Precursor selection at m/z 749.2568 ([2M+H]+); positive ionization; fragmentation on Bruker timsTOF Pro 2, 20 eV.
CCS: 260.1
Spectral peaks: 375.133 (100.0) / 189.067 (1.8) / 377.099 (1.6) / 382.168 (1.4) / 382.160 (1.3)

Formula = C20H17F3N2O2
Precursor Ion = C40H35F6N4O4+
